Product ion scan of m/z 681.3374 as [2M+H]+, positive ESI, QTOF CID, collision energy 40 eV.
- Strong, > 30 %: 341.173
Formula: C17H20N6O2
